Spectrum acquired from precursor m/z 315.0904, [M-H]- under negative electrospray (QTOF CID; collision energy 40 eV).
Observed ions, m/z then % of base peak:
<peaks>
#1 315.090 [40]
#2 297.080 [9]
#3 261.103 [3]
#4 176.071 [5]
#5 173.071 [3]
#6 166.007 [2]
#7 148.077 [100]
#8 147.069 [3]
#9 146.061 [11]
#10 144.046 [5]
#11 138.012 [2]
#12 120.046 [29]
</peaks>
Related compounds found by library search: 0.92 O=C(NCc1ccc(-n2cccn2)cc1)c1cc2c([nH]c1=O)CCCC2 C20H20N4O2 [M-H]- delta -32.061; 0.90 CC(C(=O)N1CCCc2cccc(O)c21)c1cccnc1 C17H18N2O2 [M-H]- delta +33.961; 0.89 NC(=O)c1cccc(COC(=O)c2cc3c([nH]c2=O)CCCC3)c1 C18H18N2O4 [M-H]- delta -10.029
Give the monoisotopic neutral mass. 316.0979
Which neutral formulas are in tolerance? C17H17ClN2O2 (-0.6 ppm), C8H19ClFN6O2P (-0.9 ppm), C10H17ClN8S (-2.7 ppm); 60 CHNOPSFCl formulas within 10 ppm
Elemental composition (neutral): C17H17ClN2O2
Assign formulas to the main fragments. 297.080 C17H14ClN2O-; 176.071 C10H10NO2-; 148.077 C9H10NO-; 146.061 C9H8NO-; 144.046 C9H6NO-; 120.046 C7H6NO-
Putative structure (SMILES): O=C(NCc1cccc(Cl)c1)c1cc2c([nH]c1=O)CCCC2
